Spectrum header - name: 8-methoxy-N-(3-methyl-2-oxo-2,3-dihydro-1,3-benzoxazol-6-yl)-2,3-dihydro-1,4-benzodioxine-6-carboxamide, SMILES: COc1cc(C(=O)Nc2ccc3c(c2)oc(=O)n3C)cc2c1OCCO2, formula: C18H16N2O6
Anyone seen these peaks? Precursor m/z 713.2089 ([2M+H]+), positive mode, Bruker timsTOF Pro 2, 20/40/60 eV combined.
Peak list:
167.071; 17% C9H11O3+,
191.046; 4% C9H7N2O3+,
357.108; 100% C18H17N2O6+
CCS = 257.3
